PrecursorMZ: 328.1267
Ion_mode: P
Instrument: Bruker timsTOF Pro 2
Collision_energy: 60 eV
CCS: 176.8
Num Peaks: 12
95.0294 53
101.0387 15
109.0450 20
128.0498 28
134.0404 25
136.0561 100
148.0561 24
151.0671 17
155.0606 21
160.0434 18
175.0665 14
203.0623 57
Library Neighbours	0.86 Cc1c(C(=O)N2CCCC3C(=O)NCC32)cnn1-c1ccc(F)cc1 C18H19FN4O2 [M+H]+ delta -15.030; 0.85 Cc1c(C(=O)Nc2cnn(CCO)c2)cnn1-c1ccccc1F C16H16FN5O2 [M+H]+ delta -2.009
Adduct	[M+H]+
Formula	C18H15F2N3O
Precursor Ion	C18H16F2N3O+
Fragments	203.0623 C11H8FN2O+, 175.0665 C10H8FN2+, 160.0434 C9H5FN2+, 155.0606 C10H7N2+, 136.0561 C8H7FN+, 134.0404 C8H5FN+, 109.0450 C7H6F+, 95.0294 C6H4F+
Diagnostic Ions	109.0450 = fluorobenzyl
Groups	amide; benzene ring; pyrazole; aryl fluoride
Smiles	Cc1c(F)cccc1NC(=O)c1cnn(-c2ccccc2F)c1C
